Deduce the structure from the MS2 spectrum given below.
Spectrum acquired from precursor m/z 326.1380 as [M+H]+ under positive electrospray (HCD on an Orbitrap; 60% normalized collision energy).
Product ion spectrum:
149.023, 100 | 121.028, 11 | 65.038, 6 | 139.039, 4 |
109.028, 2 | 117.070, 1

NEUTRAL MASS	325.1314
PRECURSOR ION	C19H20NO4+
FORMULA	C19H19NO4
SMILES	CN(CC1Cc2ccccc2CO1)C(=O)c1ccc2c(c1)OCO2
